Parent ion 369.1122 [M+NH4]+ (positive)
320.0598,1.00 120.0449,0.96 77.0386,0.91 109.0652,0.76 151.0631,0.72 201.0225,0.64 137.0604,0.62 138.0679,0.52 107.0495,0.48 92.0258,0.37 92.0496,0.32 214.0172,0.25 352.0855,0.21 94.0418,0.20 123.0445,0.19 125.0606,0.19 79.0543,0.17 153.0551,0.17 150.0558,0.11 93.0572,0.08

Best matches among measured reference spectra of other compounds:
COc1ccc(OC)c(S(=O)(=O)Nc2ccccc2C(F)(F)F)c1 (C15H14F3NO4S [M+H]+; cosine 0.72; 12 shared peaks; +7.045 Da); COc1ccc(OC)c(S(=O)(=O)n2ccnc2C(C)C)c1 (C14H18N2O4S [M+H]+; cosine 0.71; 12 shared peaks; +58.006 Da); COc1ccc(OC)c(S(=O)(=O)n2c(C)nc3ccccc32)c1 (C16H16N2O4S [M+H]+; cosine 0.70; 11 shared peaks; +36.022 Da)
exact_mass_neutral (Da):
351.0777
Candidate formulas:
C16H17NO6S (+2.0 ppm), C18H19Cl2NO2 (-2.6 ppm), C8H22ClN5O4S2 (-5.1 ppm), C11H21ClF3N3S2 (-9.6 ppm); 105 CHNOPSFCl formulas within 10 ppm
Which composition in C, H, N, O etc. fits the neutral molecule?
C16H17NO6S
Main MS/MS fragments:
320.0598 C15H14NO5S+, 201.0225 C8H9O4S+, 151.0631 C8H9NO2+, 138.0679 C8H10O2+, 137.0604 C8H9O2+, 120.0449 C7H6NO+, 109.0652 C7H9O+, 77.0386 C6H5+
Which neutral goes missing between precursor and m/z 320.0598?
CH7NO
Groups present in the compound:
ester; methoxy; aniline nitrogen; sulfonamide; benzene ring
Give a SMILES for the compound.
COC(=O)c1cccc(NS(=O)(=O)c2cc(OC)ccc2OC)c1
Compound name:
methyl 3-(2,5-dimethoxybenzenesulfonamido)benzoate
Instrument:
Bruker timsTOF Pro 2
Collision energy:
stepped 20/40/60 eV
Collision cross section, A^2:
185.4
